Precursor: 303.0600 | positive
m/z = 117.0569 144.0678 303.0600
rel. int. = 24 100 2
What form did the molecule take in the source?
[M+H]+
What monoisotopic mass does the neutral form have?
302.0525
Formula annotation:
C15H11FN2O2S
Formula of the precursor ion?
C15H12FN2O2S+
Major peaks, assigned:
144.0678 C9H8N2+
Q: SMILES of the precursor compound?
O=S(=O)(Nc1cnc2ccccc2c1)c1ccc(F)cc1
Best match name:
4-FLUORO-N-(QUINOLIN-3-YL)BENZENESULFONAMIDE
Instrument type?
Orbitrap ID-X
CE:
45% (normalized)
